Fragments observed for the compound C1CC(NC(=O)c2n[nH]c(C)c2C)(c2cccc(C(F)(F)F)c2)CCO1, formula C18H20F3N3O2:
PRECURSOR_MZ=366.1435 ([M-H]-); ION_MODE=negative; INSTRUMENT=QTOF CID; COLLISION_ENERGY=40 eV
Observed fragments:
S, >30%: m/z 95.0615 [C5H7N2-]; 138.0674 [C6H8N3O-]; 190.0985 [C10H12N3O-]; 366.1454 [C18H19F3N3O2-]
M, 5-30%: m/z 137.0715; 145.0270 [C7H4F3-]; 149.0725 [C8H9N2O-]; 212.0333 [C10H5F3NO-]; 224.0316; 226.0480 [C11H7F3NO-]; 270.0769 [C13H11F3NO2-]; 303.1002; 306.0866 [C15H11F3N3O-]; 348.1324 [C18H17F3N3O-]
W, <5%: m/z 225.0402 [C11H6F3NO-]; 304.1067 [C16H13F3N3-]; 308.1035 [C15H13F3N3O-]; 320.0998 [C16H13F3N3O-]
